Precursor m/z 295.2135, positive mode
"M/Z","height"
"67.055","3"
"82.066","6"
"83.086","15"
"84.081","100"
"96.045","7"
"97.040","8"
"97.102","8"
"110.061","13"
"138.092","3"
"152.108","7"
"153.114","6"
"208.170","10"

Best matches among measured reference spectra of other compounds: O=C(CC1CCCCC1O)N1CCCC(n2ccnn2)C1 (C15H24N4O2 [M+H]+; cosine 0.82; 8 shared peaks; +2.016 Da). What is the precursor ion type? [M+H]+. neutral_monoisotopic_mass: 294.2056. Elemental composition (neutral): C15H26N4O2. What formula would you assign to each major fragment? 208.170 C13H22NO+, 153.114 C7H13N4+, 152.108 C9H14NO+, 110.061 C6H8NO+, 97.102 C7H13+, 96.045 C5H6NO+, 84.081 C5H10N+, 83.086 C6H11+. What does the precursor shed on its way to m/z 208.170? C2H5N3O. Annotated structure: CC(C)(C)CC(O)CC(=O)N1CCC(n2ccnn2)CC1. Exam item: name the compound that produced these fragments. 3-hydroxy-5,5-dimethyl-1-[4-(1H-1,2,3-triazol-1-yl)piperidin-1-yl]hexan-1-one. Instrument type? Bruker timsTOF Pro 2. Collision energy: 40 eV. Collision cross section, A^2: 169.7.
